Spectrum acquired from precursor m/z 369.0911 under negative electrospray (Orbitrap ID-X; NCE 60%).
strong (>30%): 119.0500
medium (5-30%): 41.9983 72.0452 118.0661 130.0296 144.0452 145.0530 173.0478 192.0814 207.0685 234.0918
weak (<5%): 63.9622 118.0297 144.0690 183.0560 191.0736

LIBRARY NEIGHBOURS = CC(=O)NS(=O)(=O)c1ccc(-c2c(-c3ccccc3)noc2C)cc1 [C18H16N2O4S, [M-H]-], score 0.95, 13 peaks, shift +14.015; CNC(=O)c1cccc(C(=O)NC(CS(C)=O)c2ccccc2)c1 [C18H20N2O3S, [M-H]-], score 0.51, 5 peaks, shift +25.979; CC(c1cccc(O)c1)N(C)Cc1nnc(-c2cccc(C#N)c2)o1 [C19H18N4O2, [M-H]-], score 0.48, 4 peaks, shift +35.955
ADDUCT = [M-H]-
NEUTRAL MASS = 370.0987
FORMULA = C19H18N2O4S
PRECURSOR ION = C19H17N2O4S-
FRAGMENTS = 192.0814 C14H10N-, 145.0530 C9H7NO-, 118.0661 C8H8N-, 72.0452 C3H6NO-, 41.9983 CNO-
DIAGNOSTIC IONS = 41.9983 = cyanate
RDBE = 12
CLASS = Benzenoids > Benzene and substituted derivatives > Benzenesulfonamides
SMILES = CCC(=O)NS(=O)(=O)c1ccc(-c2c(-c3ccccc3)noc2C)cc1
NAME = Parecoxib
